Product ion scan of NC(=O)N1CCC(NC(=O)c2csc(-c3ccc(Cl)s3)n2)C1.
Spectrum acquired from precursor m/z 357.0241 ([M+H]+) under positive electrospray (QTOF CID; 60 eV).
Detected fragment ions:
HIGH, above 30% of base peak: 155.968,226.951,143.967,191.982. MID, 5-30%: 227.935,199.940,83.991,190.973,148.010. LOW, below 5%: 142.960,228.943,194.979,182.978.
Collision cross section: 183.8
